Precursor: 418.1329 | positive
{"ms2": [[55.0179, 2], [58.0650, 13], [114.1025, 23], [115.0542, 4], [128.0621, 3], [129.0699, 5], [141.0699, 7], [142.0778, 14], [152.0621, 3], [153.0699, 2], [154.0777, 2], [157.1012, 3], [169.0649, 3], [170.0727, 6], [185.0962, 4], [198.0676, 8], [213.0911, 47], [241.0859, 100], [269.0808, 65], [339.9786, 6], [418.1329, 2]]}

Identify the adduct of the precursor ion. [M+H]+. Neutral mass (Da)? 417.1246. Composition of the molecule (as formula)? C21H23NO6S. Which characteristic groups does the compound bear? amide, sulfone, benzene ring, furan. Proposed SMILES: c12c(C)c(CC(=O)NC3(C)CCS(=O)(=O)C3)c(=O)oc1cc(C)c1c(C)coc12. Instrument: Orbitrap ID-X, MSn scans merged into one pseudo-MS2. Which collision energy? NCE 15/20/40/60 merged.
